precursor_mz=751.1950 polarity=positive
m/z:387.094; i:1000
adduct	[2M+Na]+
formula	C16H20N4O2S2
precursor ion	C32H40N8NaO4S4+
instrument	Bruker timsTOF Pro 2
collision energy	stepped 20/40/60 eV
ccs	273.3
